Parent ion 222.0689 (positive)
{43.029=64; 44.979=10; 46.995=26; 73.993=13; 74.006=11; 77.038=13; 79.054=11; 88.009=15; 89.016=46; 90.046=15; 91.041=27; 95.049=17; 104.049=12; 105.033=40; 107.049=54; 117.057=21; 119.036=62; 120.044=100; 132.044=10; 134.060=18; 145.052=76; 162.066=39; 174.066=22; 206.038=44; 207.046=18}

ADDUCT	[M+H]+
NEUTRAL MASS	221.0623
FORMULA	C10H11N3OS
PRECURSOR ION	C10H12N3OS+
DIAGNOSTIC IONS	77.038 = phenyl
SMILES	COc1ccccc1-c1nc(SC)n[nH]1
INSTRUMENT	Orbitrap ID-X
COLLISION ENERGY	60% (normalized)
